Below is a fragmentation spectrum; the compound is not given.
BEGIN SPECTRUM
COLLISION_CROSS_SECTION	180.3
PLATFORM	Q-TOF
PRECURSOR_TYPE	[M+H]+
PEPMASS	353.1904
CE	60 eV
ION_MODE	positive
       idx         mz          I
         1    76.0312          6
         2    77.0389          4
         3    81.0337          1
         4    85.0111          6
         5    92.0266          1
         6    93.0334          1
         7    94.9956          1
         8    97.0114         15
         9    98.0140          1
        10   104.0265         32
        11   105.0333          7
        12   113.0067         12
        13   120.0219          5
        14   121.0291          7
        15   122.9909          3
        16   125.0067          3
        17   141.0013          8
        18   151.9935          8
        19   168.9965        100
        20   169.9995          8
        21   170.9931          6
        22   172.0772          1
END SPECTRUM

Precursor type [M+H]+; M(neutral) = 353.1904 - 1.0073 = 352.1831 Da.
Accurate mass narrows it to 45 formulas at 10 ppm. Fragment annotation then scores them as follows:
C18H26ClFN4 +0.3 ppm, 68%
C18H28N2O3S +3.0 ppm, 91%
C13H29ClN6OS +5.4 ppm, 82%
Formula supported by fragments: C18H28N2O3S, +3.0 ppm, RDBE 6.
The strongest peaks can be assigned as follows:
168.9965 C7H5O3S+, loss of C11H24N2
141.0013 C6H5O2S+, loss of C12H24N2O
113.0067 C5H5OS+, loss of C13H24N2O2
104.0265 C7H4O+, loss of C11H25N2O2S
97.0114 C5H5S+, loss of C13H24N2O3
Suggested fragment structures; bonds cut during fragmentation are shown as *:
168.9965 *C(=O)c1ccccc1S(*)(=O)=O
141.0013 *c1ccccc1S(*)(=O)=O
104.0265 *C(=O)c1ccccc1*
Conclusion: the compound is CCS(=O)(=O)c1ccccc1C(=O)N1CCN(CCC(C)C)CC1, formula C18H28N2O3S.
